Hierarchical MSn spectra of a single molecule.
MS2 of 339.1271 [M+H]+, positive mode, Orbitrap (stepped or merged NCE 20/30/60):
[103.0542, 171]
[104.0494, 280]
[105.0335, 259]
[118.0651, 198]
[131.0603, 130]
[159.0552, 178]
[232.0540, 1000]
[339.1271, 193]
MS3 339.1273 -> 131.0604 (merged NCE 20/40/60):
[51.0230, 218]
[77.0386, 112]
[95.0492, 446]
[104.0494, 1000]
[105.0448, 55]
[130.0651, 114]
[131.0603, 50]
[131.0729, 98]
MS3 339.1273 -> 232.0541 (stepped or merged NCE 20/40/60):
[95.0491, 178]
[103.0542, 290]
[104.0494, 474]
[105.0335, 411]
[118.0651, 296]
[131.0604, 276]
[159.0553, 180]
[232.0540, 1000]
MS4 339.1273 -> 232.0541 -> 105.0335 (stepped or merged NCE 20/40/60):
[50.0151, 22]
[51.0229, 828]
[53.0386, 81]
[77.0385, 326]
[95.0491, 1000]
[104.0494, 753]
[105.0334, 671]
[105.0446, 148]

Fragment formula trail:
C18H19N4OS+ -(C7H9N)-> C11H10N3OS+ -(C4H5N3S)-> C7H5O+
Formula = C18H18N4OS
Smiles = c1cccc(-c2nnc(SCC(=O)Nc3ccc(C)cc3)n2C)c1
